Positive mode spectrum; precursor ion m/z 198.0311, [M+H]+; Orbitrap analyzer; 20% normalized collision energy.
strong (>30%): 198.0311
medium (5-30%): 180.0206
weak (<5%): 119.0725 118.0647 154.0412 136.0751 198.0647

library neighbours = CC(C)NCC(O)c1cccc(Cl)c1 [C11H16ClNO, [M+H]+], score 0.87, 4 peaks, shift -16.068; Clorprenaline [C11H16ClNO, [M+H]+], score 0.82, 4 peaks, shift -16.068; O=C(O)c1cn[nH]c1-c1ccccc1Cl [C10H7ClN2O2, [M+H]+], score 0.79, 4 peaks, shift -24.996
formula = C9H8ClNO2
fragments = 180.0206 C9H7ClNO+; 119.0725 C8H9N+
neutral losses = H2O (water) to 180.0206
smiles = O=C(O)c1cc2c(cc1Cl)NCC2
